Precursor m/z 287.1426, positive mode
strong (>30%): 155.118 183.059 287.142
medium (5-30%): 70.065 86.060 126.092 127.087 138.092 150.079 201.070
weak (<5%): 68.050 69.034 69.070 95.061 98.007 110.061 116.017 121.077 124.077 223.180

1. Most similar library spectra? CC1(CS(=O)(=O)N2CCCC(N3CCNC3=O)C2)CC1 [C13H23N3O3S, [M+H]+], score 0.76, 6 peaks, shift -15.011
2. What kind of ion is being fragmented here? [M+H]+
3. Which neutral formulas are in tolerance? C13H22N2O3S (+0.7 ppm), C9H21F2N4O2P (-5.9 ppm), C11H19FN6S (-7.9 ppm), C10H24Cl2N4O (+9.1 ppm); 30 CHNOPSFCl formulas within 10 ppm
4. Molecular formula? C13H22N2O3S
5. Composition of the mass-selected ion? C13H23N2O3S+
6. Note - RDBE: 4
7. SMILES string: O=C1CCCN1C1CCN(S(=O)(=O)CC2CCC2)C1
8. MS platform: Bruker timsTOF Pro 2
9. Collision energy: stepped 20/40/60 eV
10. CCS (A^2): 163.2
